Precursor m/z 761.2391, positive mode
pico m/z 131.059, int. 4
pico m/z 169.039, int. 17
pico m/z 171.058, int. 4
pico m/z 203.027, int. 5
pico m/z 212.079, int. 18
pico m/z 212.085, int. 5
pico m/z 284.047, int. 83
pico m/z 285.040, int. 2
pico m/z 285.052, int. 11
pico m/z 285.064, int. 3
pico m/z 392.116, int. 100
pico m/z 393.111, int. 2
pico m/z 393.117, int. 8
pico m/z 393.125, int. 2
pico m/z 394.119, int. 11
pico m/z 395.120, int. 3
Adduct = [2M+Na]+
Formula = C18H19N5O2S
Fragments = 284.047 C12H11N3NaO2S+, 169.039 C10H5N2O+, 131.059 C6H8N2Na+
Groups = amide; methoxy; thioether; benzene ring; pyridine
Smiles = COc1ccc(-n2c(C)nnc2SCC(=O)NCc2ccccn2)cc1
Instrument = Bruker timsTOF Pro 2
Collision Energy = 60 eV
Ccs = 280.7
